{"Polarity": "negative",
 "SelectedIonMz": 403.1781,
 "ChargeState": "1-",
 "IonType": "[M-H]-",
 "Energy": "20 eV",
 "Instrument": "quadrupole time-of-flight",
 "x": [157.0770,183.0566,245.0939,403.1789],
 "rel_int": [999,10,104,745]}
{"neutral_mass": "404.1848", "candidate_formulas": "C13H33N4O6PS (-1.2 ppm), C23H24N4O3 (+1.3 ppm), C13H25ClF4N8 (+6.7 ppm), C12H30ClFN8O2S (-7.7 ppm), C20H25F5N2O (-8.2 ppm); 117 CHNOPSFCl formulas within 10 ppm", "formula": "C23H24N4O3", "precursor_ion": "C23H23N4O3-", "fragments": "245.0939 C13H13N2O3-, 157.0770 C10H9N2-", "smiles": "O=C(Cc1ccc(-n2cccn2)cc1)Nc1ccc(CC(=O)N2CCOCC2)cc1"}
